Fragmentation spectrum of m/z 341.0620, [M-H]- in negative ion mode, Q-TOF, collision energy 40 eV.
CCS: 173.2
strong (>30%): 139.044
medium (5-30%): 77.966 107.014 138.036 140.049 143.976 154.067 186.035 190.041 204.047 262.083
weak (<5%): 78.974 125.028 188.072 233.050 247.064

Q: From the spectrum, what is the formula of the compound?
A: C14H15FN2O5S
Q: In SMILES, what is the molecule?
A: S(N)(=O)(=O)c1cc(C(=O)N(C)c2ccc(OC)c(F)c2)c(C)o1
